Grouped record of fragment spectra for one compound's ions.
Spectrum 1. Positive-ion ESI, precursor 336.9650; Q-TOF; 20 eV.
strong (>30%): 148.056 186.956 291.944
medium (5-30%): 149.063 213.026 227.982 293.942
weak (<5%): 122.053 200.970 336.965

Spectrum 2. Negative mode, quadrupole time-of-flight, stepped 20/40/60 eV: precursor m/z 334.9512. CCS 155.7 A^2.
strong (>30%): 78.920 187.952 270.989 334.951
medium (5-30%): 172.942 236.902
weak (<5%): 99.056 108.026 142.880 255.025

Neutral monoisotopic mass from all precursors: 335.9577 from 336.9650 as [M+H]+; 335.9585 from 334.9512 as [M-H]-.
{"formula": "C10H10BrFN2O3S", "fragments": "from the [M+H]+ precursor, 291.944 C9H8BrFNO2S+, 213.026 C9H8FNO2S+", "smiles": "NC(=O)C1(NS(=O)(=O)c2cc(F)ccc2Br)CC1", "name": "1-(2-bromo-5-fluorobenzenesulfonamido)cyclopropane-1-carboxamide"}
